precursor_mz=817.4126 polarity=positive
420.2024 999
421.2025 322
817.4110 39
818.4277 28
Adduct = [2M+Na]+
Formula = C21H27N5O3
Precursor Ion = C42H54N10NaO6+
Rdbe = 11
Instrument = Bruker timsTOF Pro 2
Collision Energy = 20 eV
Ccs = 282.9
